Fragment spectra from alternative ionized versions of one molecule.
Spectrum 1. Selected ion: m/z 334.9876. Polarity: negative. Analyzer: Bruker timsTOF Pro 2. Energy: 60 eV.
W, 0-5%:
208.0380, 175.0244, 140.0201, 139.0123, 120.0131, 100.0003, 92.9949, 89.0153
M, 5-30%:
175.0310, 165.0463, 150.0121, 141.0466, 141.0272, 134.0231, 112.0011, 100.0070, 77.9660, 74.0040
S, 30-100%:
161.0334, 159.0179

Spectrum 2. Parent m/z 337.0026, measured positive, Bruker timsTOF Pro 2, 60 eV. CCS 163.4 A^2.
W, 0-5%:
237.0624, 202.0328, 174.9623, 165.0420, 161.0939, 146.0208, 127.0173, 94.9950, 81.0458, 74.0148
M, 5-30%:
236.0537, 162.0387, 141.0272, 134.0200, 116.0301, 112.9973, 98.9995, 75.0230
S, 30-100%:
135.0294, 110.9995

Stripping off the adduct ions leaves 335.9949 from 334.9876 as [M-H]-; 335.9953 from 337.0026 as [M+H]+.
- From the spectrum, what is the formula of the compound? C12H8ClF3N2O2S
- Determine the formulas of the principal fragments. from the [M+H]+ precursor, 174.9623 C6H4ClO2S+, 146.0208 C6H3F3N+, 110.9995 C6H4Cl+, 75.0230 C6H3+, 74.0148 C6H2+
- What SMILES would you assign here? O=S(=O)(Nc1cc(C(F)(F)F)ccn1)c1ccccc1Cl
